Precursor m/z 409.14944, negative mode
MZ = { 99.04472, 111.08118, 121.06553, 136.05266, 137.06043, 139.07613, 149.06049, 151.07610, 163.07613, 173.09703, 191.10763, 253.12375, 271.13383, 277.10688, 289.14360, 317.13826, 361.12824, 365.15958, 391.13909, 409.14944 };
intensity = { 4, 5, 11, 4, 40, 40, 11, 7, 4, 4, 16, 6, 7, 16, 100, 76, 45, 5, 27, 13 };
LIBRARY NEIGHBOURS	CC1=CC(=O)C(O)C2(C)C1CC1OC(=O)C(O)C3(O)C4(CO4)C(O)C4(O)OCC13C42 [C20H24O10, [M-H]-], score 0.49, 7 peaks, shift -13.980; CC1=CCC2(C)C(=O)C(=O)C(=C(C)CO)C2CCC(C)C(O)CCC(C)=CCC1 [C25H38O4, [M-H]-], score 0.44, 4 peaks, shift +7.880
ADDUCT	[M-H]-
FORMULA	C20H26O9
FRAGMENTS	361.12824 C19H21O7-; 317.13826 C18H21O5-; 289.14360 C17H21O4-; 139.07613 C8H11O2-; 137.06043 C8H9O2-
CLASS	Lipids and lipid-like molecules > Prenol lipids
NP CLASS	Terpenoids > Triterpenoids
GROUPS	lactone, ketone, alcohol
SMILES	CC1=CC(=O)C(O)C2(C)C1CC1OC(=O)C(O)C3(O)C(C)C(O)C4(O)OCC13C42
NAME	13,21-dihydroeurycomanone
MAIN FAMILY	Simaroubaceae
INSTRUMENT	Orbitrap ID-X
COLLISION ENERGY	NCE 15/20/60 merged
